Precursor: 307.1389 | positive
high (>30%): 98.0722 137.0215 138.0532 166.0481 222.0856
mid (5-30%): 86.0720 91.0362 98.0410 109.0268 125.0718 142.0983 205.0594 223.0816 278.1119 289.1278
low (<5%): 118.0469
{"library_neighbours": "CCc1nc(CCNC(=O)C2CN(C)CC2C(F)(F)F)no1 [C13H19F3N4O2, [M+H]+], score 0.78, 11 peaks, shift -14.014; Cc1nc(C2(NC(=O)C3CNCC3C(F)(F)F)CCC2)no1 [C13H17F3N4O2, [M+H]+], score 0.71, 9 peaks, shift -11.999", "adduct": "[M+H]+", "formula": "C12H17F3N4O2", "precursor_ion": "C12H18F3N4O2+", "fragments": "222.0856 C8H11F3N3O+; 166.0481 C6H7F3NO+; 138.0532 C5H7F3N+", "smiles": "C1NCC(C(=O)NCCc2noc(CC)n2)C1C(F)(F)F", "instrument": "Bruker timsTOF Pro 2", "collision_energy": "40 eV"}
